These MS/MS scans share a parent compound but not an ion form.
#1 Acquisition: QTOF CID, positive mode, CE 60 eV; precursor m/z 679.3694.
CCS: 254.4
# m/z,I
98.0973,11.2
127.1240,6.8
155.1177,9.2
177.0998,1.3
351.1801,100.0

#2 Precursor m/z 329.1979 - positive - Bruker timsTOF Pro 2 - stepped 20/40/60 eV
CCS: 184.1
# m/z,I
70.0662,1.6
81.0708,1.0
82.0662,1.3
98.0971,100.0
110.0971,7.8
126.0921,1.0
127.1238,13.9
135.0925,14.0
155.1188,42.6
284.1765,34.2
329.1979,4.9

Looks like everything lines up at 328.1901 from 679.3694 as [2M+Na]+, 328.1906 from 329.1979 as [M+H]+ neutral.
Proposed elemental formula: C18H24N4O2
Assign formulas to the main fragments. from the [M+H]+ precursor, 284.1765 C17H22N3O+; 155.1188 C8H15N2O+; 135.0925 C8H11N2+; 127.1238 C7H15N2+; 98.0971 C6H12N+
Identify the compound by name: 2-methyl-1-({5-[(2-methylphenyl)methyl]-1,3,4-oxadiazol-2-yl}methyl)piperidine-2-carboxamide
Output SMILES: Cc1ccccc1Cc1nnc(CN2CCCCC2(C)C(N)=O)o1
